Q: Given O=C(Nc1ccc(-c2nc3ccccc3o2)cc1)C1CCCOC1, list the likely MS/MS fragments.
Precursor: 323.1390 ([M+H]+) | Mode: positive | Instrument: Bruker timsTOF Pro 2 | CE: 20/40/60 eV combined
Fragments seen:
**big peaks** 211.0874,323.1406
**mid-size peaks** 118.0532,212.0712,237.0671
**small peaks** 183.0923,209.0719,223.0876
